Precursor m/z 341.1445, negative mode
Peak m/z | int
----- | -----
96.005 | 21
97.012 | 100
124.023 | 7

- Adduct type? [M-H]-
- Which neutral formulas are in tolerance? C18H22N4OS (+1.0 ppm), C14H27FO6S (+1.6 ppm), C13H22F4N4S (+4.8 ppm), C18H27FOS2 (+8.9 ppm); 54 CHNOPSFCl formulas within 10 ppm
- Anyone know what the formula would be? C18H22N4OS
- what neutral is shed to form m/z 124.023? C12H15N3O
- In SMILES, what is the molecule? Cc1ccc(N2CCC(NC(=O)c3scnc3C3CC3)CC2)nc1
- Which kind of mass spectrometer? Bruker timsTOF Pro 2
- Which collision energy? 60 eV
- CCS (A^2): 192.6
